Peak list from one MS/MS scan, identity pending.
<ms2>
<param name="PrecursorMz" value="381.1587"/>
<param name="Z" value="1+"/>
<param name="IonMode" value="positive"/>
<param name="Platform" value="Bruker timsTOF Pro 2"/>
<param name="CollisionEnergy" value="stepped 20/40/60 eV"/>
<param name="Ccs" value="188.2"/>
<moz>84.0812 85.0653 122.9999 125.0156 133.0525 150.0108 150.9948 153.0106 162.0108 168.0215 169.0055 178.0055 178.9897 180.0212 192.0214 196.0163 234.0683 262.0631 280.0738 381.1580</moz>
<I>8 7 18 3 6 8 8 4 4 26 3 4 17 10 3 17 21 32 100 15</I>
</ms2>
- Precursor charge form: [M+H]+
- Elemental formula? C19H25ClN2O4
- Predicted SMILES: CC1(CO)CCN1C(=O)Cc1c(Cl)cccc1C(=O)N1CCC1(C)CO
